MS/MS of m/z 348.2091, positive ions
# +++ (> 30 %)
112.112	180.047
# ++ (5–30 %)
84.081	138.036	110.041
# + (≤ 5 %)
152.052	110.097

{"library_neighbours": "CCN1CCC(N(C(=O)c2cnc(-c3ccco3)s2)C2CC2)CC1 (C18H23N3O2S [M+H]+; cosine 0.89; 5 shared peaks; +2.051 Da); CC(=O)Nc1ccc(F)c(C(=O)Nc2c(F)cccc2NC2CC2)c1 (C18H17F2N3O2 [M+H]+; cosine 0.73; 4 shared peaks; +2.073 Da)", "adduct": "[M+H]+", "formula": "C19H26FN3O2", "fragments": "180.047 C9H7FNO2+; 152.052 C8H7FNO+; 138.036 C7H5FNO+; 112.112 C7H14N+; 110.097 C7H12N+; 110.041 C6H5FN+; 84.081 C5H10N+", "groups": "amide, tertiary amine, benzene ring, piperidine, aryl fluoride", "smiles": "CCN1CCC(N(C(=O)c2ccc(F)c(NC(C)=O)c2)C2CC2)CC1", "instrument": "Bruker timsTOF Pro 2", "collision_energy": "40 eV", "ccs": "185.1"}
